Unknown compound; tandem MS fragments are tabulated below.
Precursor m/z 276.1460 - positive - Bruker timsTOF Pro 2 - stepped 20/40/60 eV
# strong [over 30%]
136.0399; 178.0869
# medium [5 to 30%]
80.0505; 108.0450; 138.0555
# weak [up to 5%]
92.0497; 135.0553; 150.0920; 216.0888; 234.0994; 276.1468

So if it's [M+H]+, the molecule itself is 276.1460 - 1.0073 = 275.1387 Da.
Mass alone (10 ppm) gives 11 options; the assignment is C13H17N5O2, error +1.8 ppm, RDBE 8.
Explaining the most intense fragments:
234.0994 C10H12N5O2+, loss of propene (C3H6)
178.0869 C10H12NO2+, loss of C3H6N4
138.0555 C7H8NO2+, loss of C6H10N4
136.0399 C7H6NO2+, loss of C6H12N4
108.0450 C6H6NO+, loss of C7H12N4O
80.0505 C5H6N+, loss of C8H12N4O2
The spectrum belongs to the C13H17N5O2 compound CCCOc1nc(C)ccc1C(=O)NCc1nnc[nH]1.
